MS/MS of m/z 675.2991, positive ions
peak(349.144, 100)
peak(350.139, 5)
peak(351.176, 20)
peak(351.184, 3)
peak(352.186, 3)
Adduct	[2M+Na]+
Neutral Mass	326.1543
Formula	C18H19FN4O
Fragments	349.144 C18H19FN4NaO+
Instrument	Bruker timsTOF Pro 2
Collision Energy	20 eV
Ccs	260.4
